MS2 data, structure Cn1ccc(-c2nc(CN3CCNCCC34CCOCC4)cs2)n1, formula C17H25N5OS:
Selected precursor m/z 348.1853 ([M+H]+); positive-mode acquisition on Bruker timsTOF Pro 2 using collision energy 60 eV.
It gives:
mz,intensity
70.9961,14
79.0547,2
81.0703,3
108.0563,61
137.0176,3
149.0829,2
151.0335,3
166.0446,6
178.0444,100
Ion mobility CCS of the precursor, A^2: 179.6
